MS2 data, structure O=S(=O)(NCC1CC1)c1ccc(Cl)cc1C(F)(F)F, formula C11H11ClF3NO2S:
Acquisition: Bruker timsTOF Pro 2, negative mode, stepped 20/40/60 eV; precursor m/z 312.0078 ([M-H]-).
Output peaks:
strong (>30%): 248.046 312.008
medium (5-30%): 174.962 178.988 208.033 242.005
weak (<5%): 68.996 188.027
Collision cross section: 159.0
